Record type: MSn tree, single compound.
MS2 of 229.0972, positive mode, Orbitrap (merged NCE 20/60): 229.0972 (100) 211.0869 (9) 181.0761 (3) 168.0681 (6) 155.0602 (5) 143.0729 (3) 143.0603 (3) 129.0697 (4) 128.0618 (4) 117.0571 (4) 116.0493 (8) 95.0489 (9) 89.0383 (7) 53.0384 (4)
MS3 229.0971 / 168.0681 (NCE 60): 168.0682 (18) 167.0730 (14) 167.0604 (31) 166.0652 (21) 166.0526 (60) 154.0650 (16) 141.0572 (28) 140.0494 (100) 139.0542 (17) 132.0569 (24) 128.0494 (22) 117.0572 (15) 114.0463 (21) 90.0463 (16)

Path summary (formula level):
C13H13N2O2+, minus C2H5O2 gives C11H8N2+
Adduct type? [M+H]+. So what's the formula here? C13H12N2O2. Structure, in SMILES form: O=C(O)c1cc(C2CC2)nn1-c1ccccc1.
